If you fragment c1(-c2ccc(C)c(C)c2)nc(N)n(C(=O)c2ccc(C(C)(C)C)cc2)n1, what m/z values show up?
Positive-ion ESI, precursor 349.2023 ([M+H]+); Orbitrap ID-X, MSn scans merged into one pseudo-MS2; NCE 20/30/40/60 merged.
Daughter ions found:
Large (above 30% of base peak): 161.0960 [C11H13O+]
Medium (5-30%): 57.0699 [C4H9+],79.0542 [C6H7+],91.0541 [C7H7+],103.0542 [C8H7+],105.0698 [C8H9+],117.0698 [C9H9+],118.0776 [C9H10+],146.0725 [C10H10O+],349.2023 [C21H25N4O+]
Small (below 5%): 77.0385 [C6H5+],115.0542 [C9H7+]
